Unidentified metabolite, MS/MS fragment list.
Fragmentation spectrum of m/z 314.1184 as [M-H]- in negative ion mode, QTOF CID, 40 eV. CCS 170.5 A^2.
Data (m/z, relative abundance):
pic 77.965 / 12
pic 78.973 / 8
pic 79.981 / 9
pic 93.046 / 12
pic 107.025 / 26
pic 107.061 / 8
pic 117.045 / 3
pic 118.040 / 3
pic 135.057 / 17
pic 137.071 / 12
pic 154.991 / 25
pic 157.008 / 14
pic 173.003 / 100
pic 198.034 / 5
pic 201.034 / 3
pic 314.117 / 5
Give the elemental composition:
C13H21N3O4S
Best-matching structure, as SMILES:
c1(S(N)(=O)=O)cccnc1N1CCOC(COC(C)C)C1
